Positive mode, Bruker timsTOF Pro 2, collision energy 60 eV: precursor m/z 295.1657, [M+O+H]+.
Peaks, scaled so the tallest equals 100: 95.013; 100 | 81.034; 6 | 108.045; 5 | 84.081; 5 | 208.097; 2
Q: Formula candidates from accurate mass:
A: C8H22N8OS (-0.8 ppm), C15H22N2O3 (+1.7 ppm), C8H19FN8O2 (+7.2 ppm), C15H25ClF2 (+8.0 ppm), C15H22F4 (-8.1 ppm); 12 CHNOPSFCl formulas within 10 ppm
Q: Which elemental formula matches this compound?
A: C15H22N2O3
Q: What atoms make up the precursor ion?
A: C15H23N2O4+
Q: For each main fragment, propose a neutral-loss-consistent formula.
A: 108.045 C6H6NO+; 95.013 C5H3O2+; 84.081 C5H10N+; 81.034 C5H5O+
Q: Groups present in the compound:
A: amide; methoxy; tertiary amine; pyrrolidine; furan
Q: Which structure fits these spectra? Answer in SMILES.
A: COC1CC(CN2CCCC2)N(C(=O)c2ccco2)C1
